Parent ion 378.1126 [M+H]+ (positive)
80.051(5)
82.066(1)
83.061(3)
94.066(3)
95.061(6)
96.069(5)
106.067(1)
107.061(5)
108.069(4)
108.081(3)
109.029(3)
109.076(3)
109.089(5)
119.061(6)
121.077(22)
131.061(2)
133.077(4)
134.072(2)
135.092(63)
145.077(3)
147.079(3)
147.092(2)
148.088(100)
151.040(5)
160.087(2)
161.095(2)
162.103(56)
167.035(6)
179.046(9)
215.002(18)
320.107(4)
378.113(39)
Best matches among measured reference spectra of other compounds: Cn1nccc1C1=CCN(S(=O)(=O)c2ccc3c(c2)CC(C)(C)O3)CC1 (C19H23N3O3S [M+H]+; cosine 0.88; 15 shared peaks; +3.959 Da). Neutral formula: C17H19N3O5S. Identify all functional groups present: carboxylic acid, sulfonamide, benzene ring, pyrazole. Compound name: 2-(4-{[4-(1-methyl-1H-pyrazol-5-yl)-1,2,3,6-tetrahydropyridin-1-yl]sulfonyl}phenoxy)acetic acid. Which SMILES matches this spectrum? Cn1nccc1C1=CCN(S(=O)(=O)c2ccc(OCC(=O)O)cc2)CC1. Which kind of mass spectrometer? Bruker timsTOF Pro 2. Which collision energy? 40 eV. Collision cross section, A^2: 189.9.
